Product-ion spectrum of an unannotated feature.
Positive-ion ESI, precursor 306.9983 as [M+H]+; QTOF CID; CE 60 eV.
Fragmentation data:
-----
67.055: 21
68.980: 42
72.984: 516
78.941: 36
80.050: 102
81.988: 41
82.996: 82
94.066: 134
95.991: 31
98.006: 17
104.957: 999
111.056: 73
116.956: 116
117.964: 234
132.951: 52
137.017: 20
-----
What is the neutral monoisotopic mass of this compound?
305.9900
Write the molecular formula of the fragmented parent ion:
C10H12ClN2O3S2+
Propose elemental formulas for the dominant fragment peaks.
117.964 C4H3ClS+; 116.956 C4H2ClS+; 111.056 C5H7N2O+; 94.066 C6H8N+; 82.996 C4H3S+; 81.988 C4H2S+; 80.050 C5H6N+
m/z 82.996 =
C4H3S+
Neutral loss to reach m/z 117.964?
C6H9N2O3S
Provide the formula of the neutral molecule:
C10H11ClN2O3S2
How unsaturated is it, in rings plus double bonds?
6
Functional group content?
aniline nitrogen, sulfonamide, thiophene, aryl chloride
Assigned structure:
CC(C)c1cc(NS(=O)(=O)c2ccc(Cl)s2)no1
